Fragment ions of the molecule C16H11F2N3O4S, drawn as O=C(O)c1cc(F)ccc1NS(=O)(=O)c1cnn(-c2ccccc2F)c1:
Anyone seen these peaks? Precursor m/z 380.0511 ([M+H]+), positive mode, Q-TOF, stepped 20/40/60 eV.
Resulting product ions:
strong (>30%): 122.041 [C7H5FN+] 138.035 [C7H5FNO+] 225.013 [C9H6FN2O2S+]
medium (5-30%): 83.029 95.029 [C6H4F+] 109.033 110.041 [C6H5FN+] 133.045 135.048 137.028 155.038 161.052 [C9H6FN2+] 162.059 298.079 362.041 [C16H10F2N3O3S+] 380.052 [C16H12F2N3O4S+]
CCS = 180.4
